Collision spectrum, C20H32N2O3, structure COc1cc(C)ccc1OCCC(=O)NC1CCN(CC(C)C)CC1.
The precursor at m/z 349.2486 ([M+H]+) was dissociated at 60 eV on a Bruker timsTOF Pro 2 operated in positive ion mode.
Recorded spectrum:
[82.0663, 5] / [84.0819, 51] / [86.0976, 6] / [91.0556, 8] / [98.0974, 22] / [110.0973, 20] / [113.1085, 5] / [123.0815, 6] / [125.1202, 9] / [126.0927, 4] / [135.0448, 26] / [136.0530, 100] / [140.1443, 49] / [141.1030, 5] / [151.0758, 5]
